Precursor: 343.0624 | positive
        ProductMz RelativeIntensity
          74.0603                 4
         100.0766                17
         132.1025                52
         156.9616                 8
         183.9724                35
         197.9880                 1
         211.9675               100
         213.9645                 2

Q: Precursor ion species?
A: [M+H]+
Q: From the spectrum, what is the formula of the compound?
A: C15H16Cl2N2O3
Q: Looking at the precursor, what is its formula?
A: C15H17Cl2N2O3+
Q: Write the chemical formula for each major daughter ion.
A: 211.9675 C9H4Cl2NO+, 183.9724 C8H4Cl2N+, 132.1025 C6H14NO2+, 100.0766 C5H10NO+, 74.0603 C3H8NO+
Q: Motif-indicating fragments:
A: 100.0766 = methylene-morpholinium
Q: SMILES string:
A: O(C)CC1CN(C(=O)c2[nH]c3ccc(Cl)cc3c2Cl)CCO1
Q: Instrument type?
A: Bruker timsTOF Pro 2
Q: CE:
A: 40 eV
